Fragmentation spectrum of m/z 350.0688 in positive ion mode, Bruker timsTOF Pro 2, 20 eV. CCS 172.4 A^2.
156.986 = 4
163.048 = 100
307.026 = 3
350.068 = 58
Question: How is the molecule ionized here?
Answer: [M+H]+
Question: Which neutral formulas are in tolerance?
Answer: C11H13ClF5N3O2 (-0.3 ppm), C16H16Cl2F3N (+1.0 ppm), C14H12ClF4N3O (+2.9 ppm), C12H14F2N3O5P (-6.8 ppm), C8H11F4N5O6 (-8.7 ppm); 100 CHNOPSFCl formulas within 10 ppm
Question: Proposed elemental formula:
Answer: C14H12ClF4N3O
Question: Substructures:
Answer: amide, benzene ring, imidazole, trifluoromethyl, aryl fluoride, aryl chloride
Question: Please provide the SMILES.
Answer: CN(Cc1nccn1CC(F)(F)F)C(=O)c1cc(Cl)ccc1F
Question: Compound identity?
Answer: 5-chloro-2-fluoro-N-methyl-N-{[1-(2,2,2-trifluoroethyl)-1H-imidazol-2-yl]methyl}benzamide
